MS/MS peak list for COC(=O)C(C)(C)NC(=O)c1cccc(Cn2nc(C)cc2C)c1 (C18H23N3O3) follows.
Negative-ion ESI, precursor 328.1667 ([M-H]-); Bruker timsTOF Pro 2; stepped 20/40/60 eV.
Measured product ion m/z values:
above 30% of base peak: m/z 95.062 [C5H7N2-]	252.149 [C16H18N3-]	268.147 [C16H18N3O-]	296.139 [C17H18N3O2-]
5-30%: m/z 185.108 [C12H13N2-]	328.168 [C18H22N3O3-]
Ion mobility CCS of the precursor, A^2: 189.9
